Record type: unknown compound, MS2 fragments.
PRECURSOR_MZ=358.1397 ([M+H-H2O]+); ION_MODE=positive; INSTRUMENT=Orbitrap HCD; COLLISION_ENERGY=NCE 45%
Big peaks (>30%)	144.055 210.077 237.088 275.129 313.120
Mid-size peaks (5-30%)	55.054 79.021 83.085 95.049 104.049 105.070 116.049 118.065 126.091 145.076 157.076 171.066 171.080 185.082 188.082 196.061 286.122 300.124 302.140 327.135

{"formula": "C19H17N7O2", "smiles": "Cc1ccc(Nc2nc3nonc3nc2NNC(=O)c2ccccc2)cc1C"}
